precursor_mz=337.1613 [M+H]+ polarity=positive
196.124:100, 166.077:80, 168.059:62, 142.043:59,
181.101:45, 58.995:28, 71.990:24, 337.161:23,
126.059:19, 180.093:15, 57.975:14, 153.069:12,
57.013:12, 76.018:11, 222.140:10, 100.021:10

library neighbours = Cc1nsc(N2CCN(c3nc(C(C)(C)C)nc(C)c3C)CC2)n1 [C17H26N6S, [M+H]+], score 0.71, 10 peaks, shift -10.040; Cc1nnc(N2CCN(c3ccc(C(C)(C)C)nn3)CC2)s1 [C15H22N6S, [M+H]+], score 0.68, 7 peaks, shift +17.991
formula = C15H21FN6S
precursor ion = C15H22FN6S+
rdbe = 8
smiles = n1cnc(N2CCN(c3nnc(C)s3)CC2)c(F)c1C(C)(C)C
instrument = Orbitrap ID-X, MSn scans merged into one pseudo-MS2
collision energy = NCE 20/40/45/60 merged
